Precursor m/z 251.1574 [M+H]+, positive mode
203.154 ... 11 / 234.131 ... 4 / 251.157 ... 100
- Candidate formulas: C13H24ClFO (+0.6 ppm), C14H22N2S (-1.0 ppm), C12H24FO2P (+1.3 ppm), C11H20F2N2O2 (+3.4 ppm)
- Chemical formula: C14H22N2S
- Formula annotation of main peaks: 234.131 C14H20NS+; 203.154 C13H19N2+
- What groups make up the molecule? thioether
- Canonical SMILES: CSC1=NC2(CCCCC2)C2=C(CCCC2)N1
- Instrument: Orbitrap ID-X
- CE: NCE 20
